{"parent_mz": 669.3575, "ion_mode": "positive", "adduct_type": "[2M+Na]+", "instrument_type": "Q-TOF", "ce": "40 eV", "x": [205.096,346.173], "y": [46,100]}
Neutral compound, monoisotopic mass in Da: 323.1845. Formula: C16H25N3O4. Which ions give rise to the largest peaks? 346.173 C16H25N3NaO4+. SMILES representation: Cc1cc(C(=O)N(CC(=O)O)C2CCOCC2)nn1C(C)(C)C. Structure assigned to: 2-[1-(1-tert-butyl-5-methyl-1H-pyrazol-3-yl)-N-(oxan-4-yl)formamido]acetic acid.
